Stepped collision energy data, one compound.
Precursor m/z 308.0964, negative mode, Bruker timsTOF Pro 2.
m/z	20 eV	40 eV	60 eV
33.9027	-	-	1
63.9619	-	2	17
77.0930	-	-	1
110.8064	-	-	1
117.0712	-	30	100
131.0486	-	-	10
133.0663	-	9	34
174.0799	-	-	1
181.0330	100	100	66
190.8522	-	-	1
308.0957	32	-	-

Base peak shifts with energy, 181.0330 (C9H9O2S-) first, then 117.0712 (C9H9-) at the top of the ramp.
Selected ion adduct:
[M-H]-
MS2 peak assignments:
181.0330 C9H9O2S-, 117.0712 C9H9-, 63.9619 O2S-
Formula:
C15H19NO4S
Structural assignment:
c12cc(S(=O)(=O)N3CCC(C)C3C(=O)O)ccc1CCC2
